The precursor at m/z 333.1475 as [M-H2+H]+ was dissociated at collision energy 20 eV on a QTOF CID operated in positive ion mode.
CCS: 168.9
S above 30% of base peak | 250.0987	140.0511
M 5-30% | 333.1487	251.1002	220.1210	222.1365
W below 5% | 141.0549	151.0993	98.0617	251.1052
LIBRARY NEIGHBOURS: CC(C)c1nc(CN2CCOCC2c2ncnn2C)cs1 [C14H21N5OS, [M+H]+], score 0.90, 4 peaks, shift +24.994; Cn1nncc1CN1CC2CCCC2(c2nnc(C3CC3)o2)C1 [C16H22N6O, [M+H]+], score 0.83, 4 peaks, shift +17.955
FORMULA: C15H19FN6O2
PRECURSOR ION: C15H18FN6O2+
FRAGMENTS: 250.0987 C12H13FN3O2+, 140.0511 C7H7FNO+, 98.0617 C5H8NO+
NAME: N-{2-[(3-fluoropyridin-2-yl)oxy]ethyl}-3,7-dimethyl-5H,6H,7H,8H-[1,2,4]triazolo[4,3-a]pyrazine-6-carboxamide
SMILES: Cc1nnc2n1CC(C(=O)NCCOc1ncccc1F)N(C)C2
